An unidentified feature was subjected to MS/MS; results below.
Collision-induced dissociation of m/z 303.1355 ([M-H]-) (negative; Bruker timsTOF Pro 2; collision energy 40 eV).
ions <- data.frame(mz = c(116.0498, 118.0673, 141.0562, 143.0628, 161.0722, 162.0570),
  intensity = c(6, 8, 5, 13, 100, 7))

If [M-H]- is correct, the neutral compound is 303.1355 + 1.0073 = 304.1428 Da.
With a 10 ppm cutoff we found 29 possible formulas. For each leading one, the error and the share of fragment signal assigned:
C16H20N2O4 +1.5 ppm, 100%
C17H16N6 -2.9 ppm, 91%
C14H17FN6O -6.6 ppm, 100%
C7H19F3N8S +7.3 ppm, 100%
C16H21ClN4 -8.9 ppm, 91%
Result: C16H20N2O4 (+1.5 ppm, RDBE 8). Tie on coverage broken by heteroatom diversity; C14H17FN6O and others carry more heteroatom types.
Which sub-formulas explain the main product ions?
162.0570 C9H8NO2-, loss of C7H11NO2
161.0722 C9H9N2O-, loss of C7H10O3
143.0628 C9H7N2-, loss of C7H12O4
141.0562 C7H9O3-, loss of C9H10N2O
118.0673 C8H8N-, loss of C8H11NO4
116.0498 C8H6N-, loss of C8H13NO4
These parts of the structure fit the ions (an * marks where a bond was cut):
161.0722 *NC(=O)C1CC1c1cccnc1
141.0562 *C1(CC(=O)O)CCCOC1
118.0673 *C1CC1c1cccnc1
116.0498 *C1CC1c1cccnc1
The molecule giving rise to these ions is O=C(O)CC1(NC(=O)C2CC2c2cccnc2)CCCOC1 (C16H20N2O4).
FYI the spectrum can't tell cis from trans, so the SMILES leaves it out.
